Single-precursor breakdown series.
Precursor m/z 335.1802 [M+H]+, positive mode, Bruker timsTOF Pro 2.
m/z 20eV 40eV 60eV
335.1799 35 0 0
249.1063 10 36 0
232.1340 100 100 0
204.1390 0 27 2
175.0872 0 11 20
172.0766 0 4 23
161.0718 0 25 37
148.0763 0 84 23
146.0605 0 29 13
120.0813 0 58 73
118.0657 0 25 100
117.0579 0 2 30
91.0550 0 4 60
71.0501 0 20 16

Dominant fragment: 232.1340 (C14H18NO2+) at low energy, 118.0657 (C8H8N+) at high energy.
fragments: 249.1063 C13H17N2OS+, 232.1340 C14H18NO2+, 204.1390 C13H18NO+, 175.0872 C10H11N2O+, 172.0766 C11H10NO+, 161.0718 C9H9N2O+, 148.0763 C9H10NO+, 146.0605 C9H8NO+
formula: C18H26N2O2S
smiles: Cc1c(NCCC2CCCO2)cccc1C(=O)N1CCSCC1
